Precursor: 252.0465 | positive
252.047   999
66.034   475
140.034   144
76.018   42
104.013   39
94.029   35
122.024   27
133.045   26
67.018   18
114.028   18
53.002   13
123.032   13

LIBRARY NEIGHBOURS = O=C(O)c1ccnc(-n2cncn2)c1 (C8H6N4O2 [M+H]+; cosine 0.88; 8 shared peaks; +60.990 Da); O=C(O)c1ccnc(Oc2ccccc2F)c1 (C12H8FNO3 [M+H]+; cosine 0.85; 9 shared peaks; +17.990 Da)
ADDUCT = [M+H]+
CANDIDATE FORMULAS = C12H7F2NO3 (-0.7 ppm), C7H8ClF2N5O (+2.7 ppm), C9H14ClNO3S (+3.7 ppm), C7H10F5NOS (-4.4 ppm); 13 CHNOPSFCl formulas within 5 ppm
FORMULA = C12H7F2NO3
PRECURSOR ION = C12H8F2NO3+
SMILES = O=C(O)c1ccnc(Oc2ccc(F)cc2F)c1
INSTRUMENT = Orbitrap ID-X
COLLISION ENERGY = merged NCE 20/45/60
